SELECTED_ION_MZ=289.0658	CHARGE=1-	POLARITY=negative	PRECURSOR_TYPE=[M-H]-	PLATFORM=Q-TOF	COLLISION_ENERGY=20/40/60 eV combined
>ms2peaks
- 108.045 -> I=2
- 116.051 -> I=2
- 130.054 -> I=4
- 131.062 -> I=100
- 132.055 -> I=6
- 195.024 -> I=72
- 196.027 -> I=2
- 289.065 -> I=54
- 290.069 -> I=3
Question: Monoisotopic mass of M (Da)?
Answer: 290.0725
Question: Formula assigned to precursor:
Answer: C14H13N2O3S-
Question: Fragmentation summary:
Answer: 195.024 C8H7N2O2S-
Question: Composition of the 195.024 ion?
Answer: C8H7N2O2S-
Question: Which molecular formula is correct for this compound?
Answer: C14H14N2O3S
Question: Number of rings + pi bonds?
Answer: 9
Question: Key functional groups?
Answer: nitrile, sulfonamide, benzene ring, furan
Question: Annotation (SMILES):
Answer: Cc1cc(C#N)ccc1S(=O)(=O)NCc1ccoc1C
